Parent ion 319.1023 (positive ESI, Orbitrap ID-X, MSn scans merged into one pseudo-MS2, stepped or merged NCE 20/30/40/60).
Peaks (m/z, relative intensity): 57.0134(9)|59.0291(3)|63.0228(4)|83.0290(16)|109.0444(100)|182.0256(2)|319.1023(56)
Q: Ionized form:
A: [M+H]+
Q: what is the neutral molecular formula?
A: C15H15FN4OS
Q: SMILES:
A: CCCc1cc(=O)nc2[nH]nc(SCc3ccccc3F)n12
